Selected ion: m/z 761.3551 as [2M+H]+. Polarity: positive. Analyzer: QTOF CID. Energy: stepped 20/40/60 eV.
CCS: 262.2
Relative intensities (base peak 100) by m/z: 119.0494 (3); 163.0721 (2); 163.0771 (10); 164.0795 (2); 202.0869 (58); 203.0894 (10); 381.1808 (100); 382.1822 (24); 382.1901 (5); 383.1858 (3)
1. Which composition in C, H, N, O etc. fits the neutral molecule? C22H24N2O4
2. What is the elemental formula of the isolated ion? C44H49N4O8+
3. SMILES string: C(=O)(NCCc1ccc2c(c1)OCCO2)c1cccc(CN2CCCC2=O)c1
4. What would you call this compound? N-[2-(2,3-dihydro-1,4-benzodioxin-6-yl)ethyl]-3-[(2-oxopyrrolidin-1-yl)methyl]benzamide
